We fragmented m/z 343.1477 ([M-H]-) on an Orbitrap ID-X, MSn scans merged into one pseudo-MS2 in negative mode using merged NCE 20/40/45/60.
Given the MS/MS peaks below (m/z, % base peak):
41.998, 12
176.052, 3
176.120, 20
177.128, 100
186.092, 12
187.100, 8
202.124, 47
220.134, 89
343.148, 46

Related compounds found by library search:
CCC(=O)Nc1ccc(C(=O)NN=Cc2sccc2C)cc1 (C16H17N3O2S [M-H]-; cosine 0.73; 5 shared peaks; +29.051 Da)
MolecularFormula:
C19H24N2O2S
Major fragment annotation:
220.134 C13H18NO2-, 202.124 C13H16NO-, 177.128 C12H17O-
Proposed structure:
Cc1ccsc1C=NNC(=O)c1cc(C(C)C)cc(C(C)C)c1O
Which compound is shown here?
2-hydroxy-3,5-diisopropyl-N'-[(3-methyl-2-thienyl)methylene]benzohydrazide
